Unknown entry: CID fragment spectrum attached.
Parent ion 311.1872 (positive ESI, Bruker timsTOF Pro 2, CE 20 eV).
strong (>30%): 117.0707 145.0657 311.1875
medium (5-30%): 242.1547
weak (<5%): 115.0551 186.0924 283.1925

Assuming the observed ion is [M+H]+, M is 311.1872 - 1.0073 = 310.1799 Da.
Formula: C18H22N4O, +1.8 ppm, RDBE 10 (one of 24 candidates at 10 ppm).
Key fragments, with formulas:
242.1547 C16H20NO+, loss of C2H3N3
145.0657 C10H9O+, loss of C8H14N4
117.0707 C9H9+, loss of C9H14N4O
115.0551 C9H7+, loss of C9H16N4O
The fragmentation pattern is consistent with O=C(N1CCCC(Cn2cncn2)C1)C1(c2ccccc2)CC1, formula C18H22N4O.
